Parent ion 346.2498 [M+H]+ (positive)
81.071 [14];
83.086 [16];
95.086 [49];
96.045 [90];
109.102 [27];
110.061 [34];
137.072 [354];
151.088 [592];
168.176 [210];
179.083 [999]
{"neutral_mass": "345.2416", "formula": "C20H31N3O2", "groups": "amide, pyrrolidine, pyrimidine", "smiles": "Cc1nc(C)c(CCC(=O)N2CCCC2CC2CCCCC2)c(=O)[nH]1", "instrument": "Bruker timsTOF Pro 2", "collision_energy": "40 eV", "ccs": "194.6"}
